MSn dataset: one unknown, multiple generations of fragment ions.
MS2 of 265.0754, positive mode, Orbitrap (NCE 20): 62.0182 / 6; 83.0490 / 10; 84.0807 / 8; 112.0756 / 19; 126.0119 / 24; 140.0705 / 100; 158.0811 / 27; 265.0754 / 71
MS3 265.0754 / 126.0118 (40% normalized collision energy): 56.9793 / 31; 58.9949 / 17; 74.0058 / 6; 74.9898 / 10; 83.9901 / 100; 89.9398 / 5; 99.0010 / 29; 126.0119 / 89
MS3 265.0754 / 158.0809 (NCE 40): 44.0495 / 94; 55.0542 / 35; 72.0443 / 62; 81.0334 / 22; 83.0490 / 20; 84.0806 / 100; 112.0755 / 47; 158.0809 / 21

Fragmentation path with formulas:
C11H13N4O2S+, minus C7H9NO2 gives C4H4N3S+
Q: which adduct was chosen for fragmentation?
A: [M+H]+
Q: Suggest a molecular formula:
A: C11H12N4O2S
Q: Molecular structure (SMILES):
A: CN1CCCC(c2nc(-c3ccsn3)no2)C1=O
